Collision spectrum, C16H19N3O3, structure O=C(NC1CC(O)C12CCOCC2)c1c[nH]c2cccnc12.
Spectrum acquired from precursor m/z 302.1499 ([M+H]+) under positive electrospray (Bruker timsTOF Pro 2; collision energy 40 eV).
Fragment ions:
117.045:5[C7H5N2+] 144.056:15[C8H6N3+] 145.041:100[C8H5N2O+]
